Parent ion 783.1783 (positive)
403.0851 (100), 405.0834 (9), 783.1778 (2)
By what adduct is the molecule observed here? [2M+Na]+
Identify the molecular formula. C19H16N4O3S
MS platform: Bruker timsTOF Pro 2
Energy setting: 20 eV
Collision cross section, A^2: 266.6
